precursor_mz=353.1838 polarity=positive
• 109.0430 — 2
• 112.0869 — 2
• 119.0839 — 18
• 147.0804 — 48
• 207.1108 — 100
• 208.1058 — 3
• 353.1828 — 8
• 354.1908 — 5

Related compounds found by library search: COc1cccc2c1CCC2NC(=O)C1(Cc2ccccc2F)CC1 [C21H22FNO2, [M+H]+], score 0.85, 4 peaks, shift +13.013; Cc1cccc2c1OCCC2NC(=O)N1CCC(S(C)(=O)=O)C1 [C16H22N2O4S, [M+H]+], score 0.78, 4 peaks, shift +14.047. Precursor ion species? [M+Na]+. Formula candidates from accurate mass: C19H26N2O3 (+0.7 ppm), C16H30ClF3O (+2.6 ppm), C12H23FN8O2 (+5.4 ppm); 25 CHNOPSFCl formulas within 10 ppm. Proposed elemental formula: C19H26N2O3. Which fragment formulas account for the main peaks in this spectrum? 207.1108 C9H16N2NaO2+, 147.0804 C10H11O+. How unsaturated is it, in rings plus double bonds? 8. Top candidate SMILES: CC(=O)NC1(C(=O)NC2COc3c2ccc(C)c3C)CCCCC1. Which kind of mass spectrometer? Bruker timsTOF Pro 2. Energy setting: 40 eV. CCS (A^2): 180.7.
